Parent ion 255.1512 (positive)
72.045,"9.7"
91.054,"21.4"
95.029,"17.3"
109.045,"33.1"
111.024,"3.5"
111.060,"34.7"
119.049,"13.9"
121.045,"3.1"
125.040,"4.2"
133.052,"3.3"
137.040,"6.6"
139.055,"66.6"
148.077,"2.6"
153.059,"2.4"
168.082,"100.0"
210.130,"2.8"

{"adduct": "[M+H]+", "formula": "C13H19FN2O2", "precursor_ion": "C13H20FN2O2+", "diagnostic_ions": "109.045 = fluorobenzyl", "smiles": "CC(C)N(CCOc1ccc(F)cc1)CC(N)=O", "instrument": "Bruker timsTOF Pro 2", "collision_energy": "40 eV", "ccs": "159.0"}
